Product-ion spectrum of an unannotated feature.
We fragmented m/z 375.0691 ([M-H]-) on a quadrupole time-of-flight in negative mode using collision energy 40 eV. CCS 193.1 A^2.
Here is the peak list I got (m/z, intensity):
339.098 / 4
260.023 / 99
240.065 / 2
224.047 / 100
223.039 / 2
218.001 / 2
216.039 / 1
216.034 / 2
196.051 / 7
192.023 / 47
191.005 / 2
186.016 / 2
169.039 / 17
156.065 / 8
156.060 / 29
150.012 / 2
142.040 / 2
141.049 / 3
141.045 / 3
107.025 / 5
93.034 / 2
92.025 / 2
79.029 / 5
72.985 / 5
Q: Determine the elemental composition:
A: C17H17ClN4O2S
Q: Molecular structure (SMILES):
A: Cc1onc(-c2ccccc2Cl)c1C(=O)Nc1nnc(CC(C)C)s1
